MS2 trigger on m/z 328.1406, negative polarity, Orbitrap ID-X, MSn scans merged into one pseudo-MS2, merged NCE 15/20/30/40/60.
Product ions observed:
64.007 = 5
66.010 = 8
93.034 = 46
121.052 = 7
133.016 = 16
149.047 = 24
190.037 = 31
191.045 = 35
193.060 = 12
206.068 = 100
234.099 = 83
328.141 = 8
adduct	[M-H]-
neutral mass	329.1488
candidate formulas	C15H23NO7 (+1.3 ppm), C16H19N5O3 (-2.8 ppm), C8H21ClFN9O2 (-3.6 ppm); 20 CHNOPSFCl formulas within 5 ppm
formula	C16H19N5O3
precursor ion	C16H18N5O3-
fragments	234.099 C10H12N5O2-, 206.068 C8H8N5O2-, 193.060 C7H7N5O2-, 191.045 C7H5N5O2-, 190.037 C7H4N5O2-, 149.047 C6H5N4O-, 93.034 C6H5O-
smiles	Nc1nc2c(c(=O)n(C)c(=O)n2C)n1CCCOc1ccccc1
